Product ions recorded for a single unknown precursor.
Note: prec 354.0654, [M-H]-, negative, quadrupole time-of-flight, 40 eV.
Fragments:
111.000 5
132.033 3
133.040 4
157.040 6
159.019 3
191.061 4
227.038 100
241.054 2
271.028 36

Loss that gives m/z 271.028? C4H5NO. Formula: C18H14ClN3O3. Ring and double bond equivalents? 13. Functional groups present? amide, benzene ring, aryl chloride. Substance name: N-[2-(4-chlorobenzamido)phenyl]-3-methyl-1,2-oxazole-5-carboxamide. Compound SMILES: Cc1cc(C(=O)Nc2ccccc2NC(=O)c2ccc(Cl)cc2)on1.
